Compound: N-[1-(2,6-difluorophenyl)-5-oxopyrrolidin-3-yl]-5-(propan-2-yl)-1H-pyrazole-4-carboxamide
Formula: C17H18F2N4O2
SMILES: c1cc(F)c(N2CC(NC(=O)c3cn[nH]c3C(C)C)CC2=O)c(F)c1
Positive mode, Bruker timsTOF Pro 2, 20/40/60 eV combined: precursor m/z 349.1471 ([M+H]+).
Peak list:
# dominant, 30-100%
140.0311 196.0576
# intermediate, 5-30%
137.0715 148.0563 154.0981 168.0625 349.1478
# minor, 0-5%
120.0248 127.0355
